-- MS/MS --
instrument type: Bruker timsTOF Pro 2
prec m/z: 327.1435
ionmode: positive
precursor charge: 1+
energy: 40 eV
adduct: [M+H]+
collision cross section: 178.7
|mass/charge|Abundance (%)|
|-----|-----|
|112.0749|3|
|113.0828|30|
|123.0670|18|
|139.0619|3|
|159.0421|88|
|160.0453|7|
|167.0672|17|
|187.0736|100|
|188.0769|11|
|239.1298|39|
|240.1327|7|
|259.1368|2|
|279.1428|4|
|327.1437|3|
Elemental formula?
C15H17F3N4O
What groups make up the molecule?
amide, benzene ring, trifluoromethyl
Top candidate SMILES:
Cc1nc(NC(=O)C(C)(C)c2cccc(C(F)(F)F)c2)nn1C
